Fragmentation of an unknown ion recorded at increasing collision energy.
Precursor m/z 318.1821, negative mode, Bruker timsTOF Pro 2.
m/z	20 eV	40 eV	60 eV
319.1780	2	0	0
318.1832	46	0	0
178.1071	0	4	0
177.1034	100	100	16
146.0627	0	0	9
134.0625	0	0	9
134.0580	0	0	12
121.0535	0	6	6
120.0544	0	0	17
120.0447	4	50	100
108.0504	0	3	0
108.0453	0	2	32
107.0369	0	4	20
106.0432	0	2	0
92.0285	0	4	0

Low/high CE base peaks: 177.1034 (C10H13N2O-) / 120.0447 (C7H6NO-).
Question: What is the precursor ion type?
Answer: [M-H]-
Question: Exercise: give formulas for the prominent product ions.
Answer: 177.1034 C10H13N2O-, 120.0447 C7H6NO-, 108.0453 C6H6NO-, 107.0369 C6H5NO-
Question: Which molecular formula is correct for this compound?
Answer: C17H25N3O3
Question: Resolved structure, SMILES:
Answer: CC1(C)OCCC1NC(=O)N1CCN(c2cccc(O)c2)CC1
